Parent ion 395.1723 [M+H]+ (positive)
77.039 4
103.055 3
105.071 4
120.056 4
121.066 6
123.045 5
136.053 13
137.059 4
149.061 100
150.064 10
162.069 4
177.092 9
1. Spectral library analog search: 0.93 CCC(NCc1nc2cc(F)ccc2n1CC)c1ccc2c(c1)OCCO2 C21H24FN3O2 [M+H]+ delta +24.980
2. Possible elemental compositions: C21H22N4O4 (+2.3 ppm), C10H28ClFN8O3S (-7.0 ppm), C19H32Cl2O4 (-7.0 ppm), C26H22N2O2 (-7.9 ppm); 118 CHNOPSFCl formulas within 10 ppm
3. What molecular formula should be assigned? C21H22N4O4
4. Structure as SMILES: CCC(NC(=O)CCc1nc(-c2ccccn2)no1)c1ccc2c(c1)OCCO2
5. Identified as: N-[1-(2,3-dihydro-1,4-benzodioxin-6-yl)propyl]-3-[3-(pyridin-2-yl)-1,2,4-oxadiazol-5-yl]propanamide
6. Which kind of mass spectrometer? Bruker timsTOF Pro 2
7. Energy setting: 60 eV
8. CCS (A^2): 188.3
